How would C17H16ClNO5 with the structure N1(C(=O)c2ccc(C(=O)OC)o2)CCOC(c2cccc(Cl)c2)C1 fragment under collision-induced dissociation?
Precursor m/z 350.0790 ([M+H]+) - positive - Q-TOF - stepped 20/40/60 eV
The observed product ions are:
125.0218  110; 130.0658  43 [C9H8N+]; 145.0891  30 [C10H11N+]; 153.0191  1000 [C7H5O4+]; 175.0316  44; 180.0580  185 [C10H11ClN+]; 196.0615  62 [C9H10NO4+]; 197.0458  215 [C9H9O5+]; 231.0217  237 [C13H8ClO2+]; 318.0529  70 [C16H13ClNO4+]; 332.0680  34 [C17H15ClNO4+]; 350.0794  317 [C17H17ClNO5+]
CCS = 184.2
